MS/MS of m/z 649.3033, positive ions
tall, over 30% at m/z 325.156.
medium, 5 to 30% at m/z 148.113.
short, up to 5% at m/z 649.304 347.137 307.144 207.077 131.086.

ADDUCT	[2M+H]+
NEUTRAL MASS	324.1474
FORMULA	C19H20N2O3
FRAGMENTS	325.156 C19H21N2O3+, 207.077 C10H11N2O3+, 148.113 C10H14N+
SMILES	O=C(NCc1cccc(C(=O)O)c1)NCC1CC1c1ccccc1
INSTRUMENT	Bruker timsTOF Pro 2
COLLISION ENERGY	20 eV
CCS	239.7
